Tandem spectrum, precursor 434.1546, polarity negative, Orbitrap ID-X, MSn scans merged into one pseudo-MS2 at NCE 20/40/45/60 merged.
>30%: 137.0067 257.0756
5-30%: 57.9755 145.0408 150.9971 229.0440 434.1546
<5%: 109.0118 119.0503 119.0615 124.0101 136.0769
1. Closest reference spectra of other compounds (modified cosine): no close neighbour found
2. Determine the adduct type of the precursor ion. [M-H]-
3. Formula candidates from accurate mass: C24H25N3O3S (+0.5 ppm), C18H30ClF4NO2S (-0.7 ppm), C22H27F2N3S2 (+1.0 ppm), C20H28ClF2NO5 (-1.2 ppm), C19H28F3N3OS2 (-1.6 ppm); 93 CHNOPSFCl formulas within 5 ppm
4. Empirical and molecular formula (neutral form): C24H25N3O3S
5. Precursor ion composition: C24H24N3O3S-
6. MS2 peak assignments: 257.0756 C14H13N2OS-; 229.0440 C12H9N2OS-; 150.9971 C6H3N2OS-
7. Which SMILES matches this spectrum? COc1ccccc1CCNC(=O)C1CCCc2sc(NC(=O)c3ccccc3)nc21
